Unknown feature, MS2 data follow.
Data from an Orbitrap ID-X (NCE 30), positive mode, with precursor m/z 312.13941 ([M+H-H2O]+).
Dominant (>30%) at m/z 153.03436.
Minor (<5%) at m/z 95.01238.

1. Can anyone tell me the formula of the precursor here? C19H19FNO2+
2. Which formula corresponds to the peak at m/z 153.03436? C8H6FO2+
3. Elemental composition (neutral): C19H20FNO3
4. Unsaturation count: 10
5. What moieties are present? amide; alcohol; methoxy; benzene ring; aryl fluoride
6. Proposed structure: COc1ccc(C(=O)NCC(O)(c2ccccc2)C2CC2)cc1F
7. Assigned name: N-(2-cyclopropyl-2-hydroxy-2-phenylethyl)-3-fluoro-4-methoxybenzamide
